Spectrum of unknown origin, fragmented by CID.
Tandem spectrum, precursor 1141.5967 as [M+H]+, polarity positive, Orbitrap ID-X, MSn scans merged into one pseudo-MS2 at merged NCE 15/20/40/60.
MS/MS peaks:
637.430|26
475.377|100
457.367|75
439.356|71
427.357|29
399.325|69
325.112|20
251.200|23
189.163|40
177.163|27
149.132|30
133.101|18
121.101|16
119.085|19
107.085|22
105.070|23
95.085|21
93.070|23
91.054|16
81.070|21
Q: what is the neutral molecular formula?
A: C54H92O25
Q: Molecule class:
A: Prenol lipids
Q: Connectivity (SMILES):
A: CC(COC1OC(CO)C(O)C(O)C1O)C1CCC2(CCC3(C)C(CCC4C5(C)CCC(OC6OC(CO)C(O)C(O)C6OC6OC(CO)C(O)C(O)C6O)C(C)(COC6OC(CO)C(O)C(O)C6O)C5CCC43C)C2O)CO1
Q: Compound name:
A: Hosenkoside K
Q: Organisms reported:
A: Impatiens balsamina
